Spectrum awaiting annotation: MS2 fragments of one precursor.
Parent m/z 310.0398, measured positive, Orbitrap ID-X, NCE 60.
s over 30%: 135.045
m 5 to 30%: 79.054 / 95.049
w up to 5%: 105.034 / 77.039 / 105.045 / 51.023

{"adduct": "[M+H]+", "neutral_mass": "309.0323", "precursor_ion": "C15H14Cl2NO2+", "fragments": "135.045 C8H7O2+, 105.034 C7H5O+, 95.049 C6H7O+, 79.054 C6H7+", "diagnostic_ions": "135.045 = methylenedioxybenzyl or methoxybenzoyl; 77.039 = phenyl", "formula": "C15H13Cl2NO2", "rdbe": "9", "groups": "secondary amine; benzene ring; aryl chloride", "smiles": "Clc1cccc(CNCc2ccc3c(c2)OCO3)c1Cl"}
